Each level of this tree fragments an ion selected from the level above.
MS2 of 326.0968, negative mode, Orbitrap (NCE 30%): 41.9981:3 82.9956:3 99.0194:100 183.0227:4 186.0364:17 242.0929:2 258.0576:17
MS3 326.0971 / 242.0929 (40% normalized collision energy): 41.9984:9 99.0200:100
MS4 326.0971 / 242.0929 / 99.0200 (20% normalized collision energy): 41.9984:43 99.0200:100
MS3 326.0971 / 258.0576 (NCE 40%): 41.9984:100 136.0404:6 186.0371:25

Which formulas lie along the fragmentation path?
C17H16N3O2S-, minus C4H4S gives C13H12N3O2-, minus C10H9N gives C3H3N2O2-
Which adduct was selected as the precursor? [M-H]-. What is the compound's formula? C17H17N3O2S. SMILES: O=C(CNC(=O)c1cccs1)NCCc1c[nH]c2ccccc12. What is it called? N-[2-(1H-indol-3-yl)ethyl]-2-[(thiophen-2-yl)formamido]acetamide.
